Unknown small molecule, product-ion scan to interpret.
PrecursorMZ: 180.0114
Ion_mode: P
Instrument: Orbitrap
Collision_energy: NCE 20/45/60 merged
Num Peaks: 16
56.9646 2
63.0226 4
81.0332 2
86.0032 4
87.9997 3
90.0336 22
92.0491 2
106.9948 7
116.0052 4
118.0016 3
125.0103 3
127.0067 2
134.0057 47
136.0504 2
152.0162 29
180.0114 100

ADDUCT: [M+H]+
FORMULA: C8H5NO2S
SMILES: O=C(O)c1nc2ccccc2s1
NAME: Benzothiazole-2-carboxylic acid
